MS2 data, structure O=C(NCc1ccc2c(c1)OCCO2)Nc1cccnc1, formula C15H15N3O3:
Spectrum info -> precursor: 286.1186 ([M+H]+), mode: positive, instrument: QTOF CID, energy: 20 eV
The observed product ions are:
# Intense (above 30% of base peak)
286.119,149.060,121.040
# Moderate (5-30%)
95.061
CCS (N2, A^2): 170.3
